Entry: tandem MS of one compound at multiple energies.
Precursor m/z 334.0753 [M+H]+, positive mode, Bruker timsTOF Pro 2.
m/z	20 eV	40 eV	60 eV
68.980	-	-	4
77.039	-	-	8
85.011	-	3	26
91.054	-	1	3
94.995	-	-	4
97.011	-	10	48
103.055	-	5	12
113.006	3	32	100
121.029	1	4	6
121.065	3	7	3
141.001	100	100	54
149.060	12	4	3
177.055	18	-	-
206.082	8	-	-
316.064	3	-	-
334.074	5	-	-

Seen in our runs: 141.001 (C6H5O2S+) tops the low-energy scan, 113.006 (C5H5OS+) tops the high-energy scan.
Peak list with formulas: 177.055 C10H9O3+; 149.060 C9H9O2+; 141.001 C6H5O2S+; 113.006 C5H5OS+; 103.055 C8H7+; 97.011 C5H5S+; 85.011 C4H5S+. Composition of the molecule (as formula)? C16H15NO5S. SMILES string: CC1Oc2ccccc2OC1C(=O)NCc1ccc(C(=O)O)s1.
